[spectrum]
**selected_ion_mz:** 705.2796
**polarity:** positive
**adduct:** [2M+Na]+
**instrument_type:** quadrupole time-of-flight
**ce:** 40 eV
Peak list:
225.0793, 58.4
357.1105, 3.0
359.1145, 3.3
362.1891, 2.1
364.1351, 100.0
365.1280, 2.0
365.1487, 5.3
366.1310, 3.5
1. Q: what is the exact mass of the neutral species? 341.1461
2. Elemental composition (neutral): C17H24FNO3S
3. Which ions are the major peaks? 364.1351 C17H24FNNaO3S+
